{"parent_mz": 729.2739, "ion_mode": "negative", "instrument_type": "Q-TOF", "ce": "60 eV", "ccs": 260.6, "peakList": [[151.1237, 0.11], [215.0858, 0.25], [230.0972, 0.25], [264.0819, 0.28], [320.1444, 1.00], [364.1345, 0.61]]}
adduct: [2M-H]-
formula: C17H23N3O4S
fragments: 215.0858 C9H15N2O2S-, 151.1237 C9H15N2-
name: 4-{[3,5-dimethyl-1-(2-methylpropyl)-1H-pyrazole-4-sulfonamido]methyl}benzoic acid
smiles: Cc1nn(CC(C)C)c(C)c1S(=O)(=O)NCc1ccc(C(=O)O)cc1
